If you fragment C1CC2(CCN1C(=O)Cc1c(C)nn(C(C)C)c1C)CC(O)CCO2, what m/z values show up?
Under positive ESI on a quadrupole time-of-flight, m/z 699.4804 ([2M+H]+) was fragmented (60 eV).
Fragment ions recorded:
Large [over 30%]: 350.245
Medium [5 to 30%]: 137.094
Small [up to 5%]: 109.076 [C6H9N2+]	151.125 [C9H15N2+]	166.097	166.102 [C10H14O2+]	172.131	208.146 [C11H18N3O+]	272.176
Collision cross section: 287.6
